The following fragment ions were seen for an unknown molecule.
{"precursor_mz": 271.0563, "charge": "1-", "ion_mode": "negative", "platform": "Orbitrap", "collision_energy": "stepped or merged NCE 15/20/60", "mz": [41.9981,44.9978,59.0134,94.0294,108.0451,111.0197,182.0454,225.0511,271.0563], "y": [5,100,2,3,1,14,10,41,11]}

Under [M+HCOO]-, neutral M equals 271.0563 - 44.9982 = 226.0581 Da.
Tolerance 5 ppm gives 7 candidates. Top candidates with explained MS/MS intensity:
C12H15ClS -0.9 ppm, 58%
C10H11FN2OS +2.1 ppm, 71%
C7H12F2N2O2S -2.9 ppm, 94%
C9H10N2O5 -3.9 ppm, 100%
C5H6F4N6 -4.0 ppm, 94%
No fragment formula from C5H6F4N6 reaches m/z 182.0454, yet C9H10N2O5 explains it as C8H8NO4-.
C9H10N2O5 accounts for the largest share of fragment intensity and is selected (-3.9 ppm, RDBE 6).
Sub-formulas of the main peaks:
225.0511 C9H9N2O5-, loss of formic acid from the adduct (CH2O2)
182.0454 C8H8NO4-, loss of C2H3NO3
111.0197 C4H3N2O2-, loss of C6H8O5
41.9981 CNO-, loss of C9H11NO6; cyanate
Which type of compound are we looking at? Organoheterocyclic compounds > Diazines > Pyrimidines and pyrimidine derivatives
Top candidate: (6S)-5-hydroxy-4-(hydroxymethyl)-3,7-dioxa-1,9-diazatricyclo(6.4.0.02,6)dodeca-8,11-dien-10-one, C9H10N2O5, SMILES C1(CO)OC2C(Oc3nc(=O)ccn32)C1O
